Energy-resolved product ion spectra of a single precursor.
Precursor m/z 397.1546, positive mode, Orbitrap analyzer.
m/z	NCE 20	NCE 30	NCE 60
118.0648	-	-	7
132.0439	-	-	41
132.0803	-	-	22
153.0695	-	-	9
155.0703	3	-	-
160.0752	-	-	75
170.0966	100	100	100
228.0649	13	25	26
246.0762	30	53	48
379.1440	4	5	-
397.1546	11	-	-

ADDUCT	[M+H]+
FRAGMENTS	228.0649 C13H10NO3+; 170.0966 C12H12N+; 160.0752 C10H10NO+; 132.0439 C8H6NO+
FORMULA	C25H20N2O3
SMILES	O=C(Nc1ccccc1-c1ccccc1)c1c(O)c2cccc3c2n(c1=O)CCC3
